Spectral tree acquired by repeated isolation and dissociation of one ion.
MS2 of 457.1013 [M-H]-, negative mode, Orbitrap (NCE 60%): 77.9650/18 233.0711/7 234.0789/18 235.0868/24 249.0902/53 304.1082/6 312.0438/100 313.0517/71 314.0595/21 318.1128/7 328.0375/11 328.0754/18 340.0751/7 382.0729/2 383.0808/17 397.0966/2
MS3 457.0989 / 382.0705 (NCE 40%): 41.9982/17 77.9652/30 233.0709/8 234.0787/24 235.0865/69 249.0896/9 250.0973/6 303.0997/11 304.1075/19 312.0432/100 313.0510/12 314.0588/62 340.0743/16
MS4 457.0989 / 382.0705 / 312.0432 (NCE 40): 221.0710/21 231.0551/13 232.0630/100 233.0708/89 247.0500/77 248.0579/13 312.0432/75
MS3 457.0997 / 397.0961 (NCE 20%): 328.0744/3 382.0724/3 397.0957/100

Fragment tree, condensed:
C21H21N4O4S2-, minus C2H5NO2 gives C19H16N3O2S2-
C21H21N4O4S2-, minus C2H4S gives C19H17N4O4S-
Predicted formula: C21H22N4O4S2. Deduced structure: COc1cccc2c(Nc3ccc(S(N)(=O)=O)cc3)cc(C(=O)N3CCSCC3)nc12. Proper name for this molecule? 4-{[8-METHOXY-2-(THIOMORPHOLINE-4-CARBONYL)QUINOLIN-4-YL]AMINO}BENZENE-1-SULFONAMIDE.
